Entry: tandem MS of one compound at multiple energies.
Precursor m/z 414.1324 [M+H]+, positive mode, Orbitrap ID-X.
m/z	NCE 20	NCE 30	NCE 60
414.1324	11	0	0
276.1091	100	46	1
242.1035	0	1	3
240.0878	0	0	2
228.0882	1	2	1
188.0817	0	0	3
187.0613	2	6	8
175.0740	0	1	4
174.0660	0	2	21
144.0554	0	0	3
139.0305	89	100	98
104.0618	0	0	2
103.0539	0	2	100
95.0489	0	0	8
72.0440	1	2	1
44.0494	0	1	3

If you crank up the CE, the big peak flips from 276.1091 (C12H14N5O3+) to 103.0539 (C8H7+).
FRAGMENTS: 276.1091 C12H14N5O3+, 174.0660 C9H8N3O+, 139.0305 C8H8Cl+, 103.0539 C8H7+
FORMULA: C20H20ClN5O3
SMILES: CC(c1ccccc1Cl)N1CCN(c2cc3nc[nH]c(=O)c3cc2[N+](=O)[O-])CC1
